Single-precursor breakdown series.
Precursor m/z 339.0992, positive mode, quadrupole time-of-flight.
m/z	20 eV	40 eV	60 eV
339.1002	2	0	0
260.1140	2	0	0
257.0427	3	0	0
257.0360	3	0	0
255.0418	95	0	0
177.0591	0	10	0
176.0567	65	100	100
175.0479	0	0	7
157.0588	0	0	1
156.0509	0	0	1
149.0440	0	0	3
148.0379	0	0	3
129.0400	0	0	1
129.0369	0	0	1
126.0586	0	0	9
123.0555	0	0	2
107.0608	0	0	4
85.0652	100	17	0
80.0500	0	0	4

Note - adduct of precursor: [M+H]+
Assigned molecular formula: C13H17F3N2O3S
Identify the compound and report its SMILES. c1c(C(F)(F)F)ccc(NS(C)(=O)=O)c1NC(=O)CC(C)C
